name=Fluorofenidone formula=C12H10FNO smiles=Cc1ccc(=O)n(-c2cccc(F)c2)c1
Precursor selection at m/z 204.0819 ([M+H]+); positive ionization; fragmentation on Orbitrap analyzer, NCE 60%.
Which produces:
s above 30% of base peak: [65.039, 92.050 [C6H6N+], 110.060 [C6H8NO+]]
m 5-30%: [113.040, 141.058 [C10H7N+], 156.081 [C11H10N+], 161.064 [C10H8FN+], 204.082 [C12H11FNO+]]
